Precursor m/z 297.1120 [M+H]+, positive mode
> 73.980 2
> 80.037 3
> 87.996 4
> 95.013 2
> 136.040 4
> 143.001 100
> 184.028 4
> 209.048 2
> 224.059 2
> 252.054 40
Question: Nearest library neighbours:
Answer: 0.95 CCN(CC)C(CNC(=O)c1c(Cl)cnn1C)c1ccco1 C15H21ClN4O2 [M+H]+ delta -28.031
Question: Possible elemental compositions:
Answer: C13H17ClN4O2 (+2.4 ppm), C11H21O7P (+7.5 ppm), C14H12N6O2 (+8.6 ppm); 41 CHNOPSFCl formulas within 10 ppm
Question: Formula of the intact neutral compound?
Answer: C13H17ClN4O2
Question: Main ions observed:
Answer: 252.054 C11H11ClN3O2+; 143.001 C5H4ClN2O+; 136.040 C7H6NO2+
Question: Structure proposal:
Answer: CN(C)C(CNC(=O)c1c(Cl)cnn1C)c1ccco1
Question: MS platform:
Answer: Bruker timsTOF Pro 2
Question: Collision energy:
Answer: stepped 20/40/60 eV
Question: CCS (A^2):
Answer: 167.2
